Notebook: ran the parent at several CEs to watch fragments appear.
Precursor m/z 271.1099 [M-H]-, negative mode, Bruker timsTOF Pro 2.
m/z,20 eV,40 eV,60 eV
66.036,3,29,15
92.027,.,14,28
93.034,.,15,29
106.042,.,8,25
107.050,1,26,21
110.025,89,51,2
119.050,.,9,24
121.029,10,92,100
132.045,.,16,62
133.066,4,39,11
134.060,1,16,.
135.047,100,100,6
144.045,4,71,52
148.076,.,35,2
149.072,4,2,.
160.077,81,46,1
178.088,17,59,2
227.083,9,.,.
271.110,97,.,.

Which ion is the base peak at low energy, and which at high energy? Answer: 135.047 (C8H7O2-) and 121.029 (C7H5O2-), respectively.
Fragment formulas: 178.088 C10H12NO2-, 160.077 C10H10NO-, 148.076 C9H10NO-, 144.045 C9H6NO-, 135.047 C8H7O2-, 134.060 C8H8NO-, 133.066 C9H9O-, 132.045 C8H6NO-. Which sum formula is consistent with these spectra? C15H16N2O3. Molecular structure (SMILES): O=C(c1ccc[nH]1)N1CCOC(c2cccc(O)c2)C1.
